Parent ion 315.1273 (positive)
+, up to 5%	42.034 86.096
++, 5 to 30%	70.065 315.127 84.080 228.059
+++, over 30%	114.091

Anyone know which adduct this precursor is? [M+H]+
What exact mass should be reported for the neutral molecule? 314.1201
Candidate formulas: C16H18N4OS (-0.3 ppm), C10H17F3N4O4 (-0.5 ppm), C17H24Cl2O (-1.3 ppm), C11H21F2N2O4P (-2.2 ppm), C13H25ClFO3P (-4.3 ppm); 23 CHNOPSFCl formulas within 5 ppm
Which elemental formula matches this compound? C16H18N4OS
What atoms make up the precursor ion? C16H19N4OS+
Anyone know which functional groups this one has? tertiary amine, thioether, benzene ring, pyridine, morpholine
Translate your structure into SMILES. c1ccc2c(c1)ccc1nnc(SCCN3CCOCC3)n12
MS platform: Orbitrap ID-X
Energy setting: NCE 20/30/60 merged
